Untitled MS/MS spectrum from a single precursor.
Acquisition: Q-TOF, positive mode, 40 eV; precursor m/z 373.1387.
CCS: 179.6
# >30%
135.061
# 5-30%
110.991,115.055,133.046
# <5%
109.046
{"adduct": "[M+H]+", "neutral_mass": "372.1308", "precursor_ion": "C20H22FN2O2S+", "fragments": "135.061 C9H8F+; 133.046 C9H6F+; 109.046 C7H6F+", "diagnostic_ions": "109.046 = fluorobenzyl", "formula": "C20H21FN2O2S", "rdbe": "11", "groups": "amide, benzene ring, thiophene, aryl fluoride", "smiles": "O=C(c1ccsc1)N1CCCN(C(=O)C2(c3ccc(F)cc3)CC2)CC1"}
